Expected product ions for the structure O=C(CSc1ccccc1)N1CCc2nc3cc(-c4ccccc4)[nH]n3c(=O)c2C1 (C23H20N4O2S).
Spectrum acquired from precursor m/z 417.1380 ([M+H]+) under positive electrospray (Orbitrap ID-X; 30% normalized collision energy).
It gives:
    238.0974 [9] "C14H12N3O+"
    250.0973 [100] "C15H12N3O+"
    267.1240 [11] "C15H15N4O+"
    417.1376 [14] "C23H21N4O2S+"
